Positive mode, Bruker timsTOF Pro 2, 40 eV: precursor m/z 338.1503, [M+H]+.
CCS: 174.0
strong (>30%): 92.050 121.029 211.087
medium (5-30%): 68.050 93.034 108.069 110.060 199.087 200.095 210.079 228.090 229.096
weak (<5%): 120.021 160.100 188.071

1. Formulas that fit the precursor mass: C11H21ClFN7O2 (+0.3 ppm), C10H21FN7O3P (+0.8 ppm), C19H19N3O3 (+1.1 ppm), C7H19F4N9S (+3.0 ppm); 50 CHNOPSFCl formulas within 10 ppm
2. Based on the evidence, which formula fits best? C19H19N3O3
3. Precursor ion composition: C19H20N3O3+
4. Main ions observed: 228.090 C13H12N2O2+; 211.087 C13H11N2O+; 200.095 C12H12N2O+; 121.029 C7H5O2+; 92.050 C6H6N+
5. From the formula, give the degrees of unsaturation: 12
6. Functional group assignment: amide, benzene ring, pyridine
7. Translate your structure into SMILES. Cc1cccnc1NC(=O)c1cccc(OCc2c(C)noc2C)c1
